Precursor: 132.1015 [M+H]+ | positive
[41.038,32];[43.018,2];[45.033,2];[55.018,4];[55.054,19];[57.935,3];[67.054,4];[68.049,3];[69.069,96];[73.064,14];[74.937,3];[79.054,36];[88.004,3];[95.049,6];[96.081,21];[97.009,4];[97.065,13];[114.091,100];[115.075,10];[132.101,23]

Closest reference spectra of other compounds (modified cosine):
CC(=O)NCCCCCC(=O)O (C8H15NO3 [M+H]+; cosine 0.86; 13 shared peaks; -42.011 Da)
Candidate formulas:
C6H13NO2 (-3.1 ppm)
Which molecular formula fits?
C6H13NO2
Annotate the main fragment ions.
114.091 C6H12NO+; 97.065 C6H9O+; 96.081 C6H10N+; 79.054 C6H7+; 73.064 C4H9O+; 69.069 C5H9+; 55.054 C4H7+; 41.038 C3H5+
Losses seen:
H2O (water) to 114.091; H4O2 (two waters) to 96.081
Class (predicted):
Lipids and lipid-like molecules > Fatty Acyls > Fatty acids and conjugates
Candidate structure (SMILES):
NCCCCCC(=O)O
Which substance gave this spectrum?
6-aminohexanoic acid
Instrument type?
Orbitrap ID-X, MSn scans merged into one pseudo-MS2
Energy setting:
stepped or merged NCE 20/30/40/60
